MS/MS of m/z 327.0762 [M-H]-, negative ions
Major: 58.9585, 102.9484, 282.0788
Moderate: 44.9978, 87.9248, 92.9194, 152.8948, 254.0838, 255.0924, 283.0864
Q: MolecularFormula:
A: C20H12N2O3
Q: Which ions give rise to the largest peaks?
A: 283.0864 C19H11N2O-, 282.0788 C19H10N2O-, 255.0924 C18H11N2-
Q: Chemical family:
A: Organoheterocyclic compounds > Indoles and derivatives > Carbazoles
Q: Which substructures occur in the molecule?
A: imide, phenol, benzene ring, indole
Q: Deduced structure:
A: O=C1NC(=O)c2c1c(-c1ccccc1)cc1[nH]c3ccc(O)cc3c21
Q: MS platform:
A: Orbitrap ID-X
Q: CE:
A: NCE 60%
